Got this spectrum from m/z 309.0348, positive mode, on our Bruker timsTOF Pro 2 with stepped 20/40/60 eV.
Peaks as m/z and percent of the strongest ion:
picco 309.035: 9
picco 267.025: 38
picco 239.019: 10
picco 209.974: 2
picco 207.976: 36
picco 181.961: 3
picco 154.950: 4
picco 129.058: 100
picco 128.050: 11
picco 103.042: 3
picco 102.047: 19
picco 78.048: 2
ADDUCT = [M+H]+
NEUTRAL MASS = 308.0273
PRECURSOR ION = C12H14BrN4O+
FORMULA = C12H13BrN4O
RDBE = 8
SMILES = CC(=O)N(C)Cc1cn(-c2ccc(Br)cc2)nn1
